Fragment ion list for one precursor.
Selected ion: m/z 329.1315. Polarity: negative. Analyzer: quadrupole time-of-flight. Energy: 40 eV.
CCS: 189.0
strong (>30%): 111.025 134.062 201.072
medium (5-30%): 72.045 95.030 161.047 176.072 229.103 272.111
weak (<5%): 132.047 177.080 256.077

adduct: [M-H]-
formula: C18H19FN2O3
smiles: CNC(=O)CC(=O)NCc1ccc(Oc2ccc(F)cc2)c(C)c1
name: N'-{[4-(4-fluorophenoxy)-3-methylphenyl]methyl}-N-methylpropanediamide
